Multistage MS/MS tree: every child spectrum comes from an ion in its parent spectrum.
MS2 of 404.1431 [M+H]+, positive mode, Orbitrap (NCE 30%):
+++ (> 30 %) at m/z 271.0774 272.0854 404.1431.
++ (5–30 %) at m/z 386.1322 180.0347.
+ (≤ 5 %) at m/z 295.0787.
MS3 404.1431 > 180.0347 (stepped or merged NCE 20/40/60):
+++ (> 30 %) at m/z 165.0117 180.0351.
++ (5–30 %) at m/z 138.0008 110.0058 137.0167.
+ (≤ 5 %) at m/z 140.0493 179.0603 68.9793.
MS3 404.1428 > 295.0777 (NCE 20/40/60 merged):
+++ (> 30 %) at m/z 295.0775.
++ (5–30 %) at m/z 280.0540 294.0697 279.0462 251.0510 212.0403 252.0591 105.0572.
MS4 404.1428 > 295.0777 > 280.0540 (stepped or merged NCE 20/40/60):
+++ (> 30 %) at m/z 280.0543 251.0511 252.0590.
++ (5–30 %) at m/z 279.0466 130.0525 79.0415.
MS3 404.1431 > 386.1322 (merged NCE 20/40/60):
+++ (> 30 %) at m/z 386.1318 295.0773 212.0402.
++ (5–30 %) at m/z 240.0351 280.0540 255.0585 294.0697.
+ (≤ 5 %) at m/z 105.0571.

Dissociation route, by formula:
C23H22N3O2S+ -(C15H14NO)-> C8H8N2OS+
C23H22N3O2S+ -(H2O)-> C23H20N3OS+
Formula: C23H21N3O2S
Smiles: c1(OC)ccc2nc(N(Cc3ccncc3)C(=O)CCc3ccccc3)sc2c1
